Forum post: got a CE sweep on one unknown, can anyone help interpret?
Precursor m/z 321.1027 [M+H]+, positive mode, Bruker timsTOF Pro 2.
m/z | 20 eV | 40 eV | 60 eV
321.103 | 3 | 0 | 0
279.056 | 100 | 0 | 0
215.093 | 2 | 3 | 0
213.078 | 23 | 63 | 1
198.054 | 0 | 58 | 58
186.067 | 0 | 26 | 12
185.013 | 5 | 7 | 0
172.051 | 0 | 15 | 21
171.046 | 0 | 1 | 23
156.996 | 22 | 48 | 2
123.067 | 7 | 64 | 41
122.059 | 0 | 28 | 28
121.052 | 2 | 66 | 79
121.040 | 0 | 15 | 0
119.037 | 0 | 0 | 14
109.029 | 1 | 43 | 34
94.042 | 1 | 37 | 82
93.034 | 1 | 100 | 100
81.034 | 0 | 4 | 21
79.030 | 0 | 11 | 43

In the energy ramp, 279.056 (C11H11N4O3S+) starts as the base peak and 93.034 (C6H5O+) ends as it.
fragments: 279.056 C11H11N4O3S+, 156.996 C6H5O3S+, 123.067 C5H7N4+, 121.052 C5H5N4+, 94.042 C4H4N3+, 93.034 C6H5O+, 79.030 C4H3N2+
formula: C14H16N4O3S
smiles: CC(C)Oc1ccc(S(=O)(=O)Nc2nn(C)cc2C#N)cc1
